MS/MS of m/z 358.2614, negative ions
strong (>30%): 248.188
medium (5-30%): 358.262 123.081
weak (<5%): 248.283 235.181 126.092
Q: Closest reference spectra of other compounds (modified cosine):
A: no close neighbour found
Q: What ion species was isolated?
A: [M-H]-
Q: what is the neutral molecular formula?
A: C20H33N5O
Q: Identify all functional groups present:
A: amide; tertiary amine; piperidine; piperazine
Q: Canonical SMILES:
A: CC(C)c1nc(CN2C3CCCC2CN(C(=O)CCC2(C)CC2)C3)n[nH]1
Q: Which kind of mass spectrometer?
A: Bruker timsTOF Pro 2
Q: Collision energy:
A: 40 eV
Q: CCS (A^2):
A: 195.1
